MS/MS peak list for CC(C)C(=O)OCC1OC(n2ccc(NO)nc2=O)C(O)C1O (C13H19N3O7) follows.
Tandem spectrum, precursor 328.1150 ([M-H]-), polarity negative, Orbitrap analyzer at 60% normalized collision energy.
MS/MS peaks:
> 30 %: [41.014 41.998 67.030 81.033 87.045 108.032]
5–30 %: [44.998 52.019 68.014 83.025 95.025 126.030]
